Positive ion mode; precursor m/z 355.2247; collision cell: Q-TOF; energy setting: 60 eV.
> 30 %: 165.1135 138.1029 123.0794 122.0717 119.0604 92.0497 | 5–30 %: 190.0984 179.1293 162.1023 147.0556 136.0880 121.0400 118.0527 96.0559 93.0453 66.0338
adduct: [M+H]+
formula: C19H26N6O
smiles: c1(NC2CCC2)cc(C(=O)N2CCn3c(C(C)C)nnc3C2C)ccn1
